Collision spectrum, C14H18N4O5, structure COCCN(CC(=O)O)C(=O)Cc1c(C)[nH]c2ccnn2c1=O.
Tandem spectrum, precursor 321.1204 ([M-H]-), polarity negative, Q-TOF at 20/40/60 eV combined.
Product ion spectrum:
90.0343 6
132.0571 8
132.0654 28
160.0507 51
188.0469 100
321.1219 5
CCS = 169.4
